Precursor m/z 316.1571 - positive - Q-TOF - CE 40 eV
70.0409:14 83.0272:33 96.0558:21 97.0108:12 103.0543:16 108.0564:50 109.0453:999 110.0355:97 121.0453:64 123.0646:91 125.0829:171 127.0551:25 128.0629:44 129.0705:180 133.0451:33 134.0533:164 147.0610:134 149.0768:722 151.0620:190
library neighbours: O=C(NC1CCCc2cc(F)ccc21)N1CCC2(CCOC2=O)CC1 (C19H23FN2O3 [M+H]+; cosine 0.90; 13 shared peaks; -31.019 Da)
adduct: [M+H]+
formula: C16H18FN5O
precursor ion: C16H19FN5O+
groups: urea, benzene ring, aryl fluoride
smiles: O=C(NC1CC(c2ccc(F)cc2)C1)N1CCn2ncnc2C1
name: N-[(1r,3r)-3-(4-fluorophenyl)cyclobutyl]-5H,6H,7H,8H-[1,2,4]triazolo[1,5-a]pyrazine-7-carboxamide
